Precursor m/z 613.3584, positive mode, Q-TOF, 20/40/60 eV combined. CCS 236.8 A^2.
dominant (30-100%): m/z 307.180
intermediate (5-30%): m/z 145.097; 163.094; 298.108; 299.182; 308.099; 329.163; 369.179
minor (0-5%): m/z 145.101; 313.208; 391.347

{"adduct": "[2M+H]+", "neutral_mass": "306.1744", "formula": "C17H23FN2O2", "fragments": "145.101 C11H13+, 145.097 C6H13N2O2+", "smiles": "N(C(=O)NCC1CCOC1)C1(c2ccc(F)cc2)CCCC1", "name": "3-[1-(4-fluorophenyl)cyclopentyl]-1-[(oxolan-3-yl)methyl]urea"}
